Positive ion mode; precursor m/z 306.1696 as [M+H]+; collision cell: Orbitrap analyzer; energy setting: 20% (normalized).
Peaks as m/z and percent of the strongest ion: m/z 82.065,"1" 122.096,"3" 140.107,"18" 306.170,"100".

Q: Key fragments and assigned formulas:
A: 140.107 C8H14NO+
Q: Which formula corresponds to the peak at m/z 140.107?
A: C8H14NO+
Q: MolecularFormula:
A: C17H23NO4
Q: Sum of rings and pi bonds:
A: 7
Q: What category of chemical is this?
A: Tropane alkaloids
Q: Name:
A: anisodamine
Q: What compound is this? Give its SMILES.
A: C12CC(OC(=O)C(CO)c3ccccc3)CC(C(O)C1)N2C
Q: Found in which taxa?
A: Hyoscyamus albus, Anisodus tanguticus and others
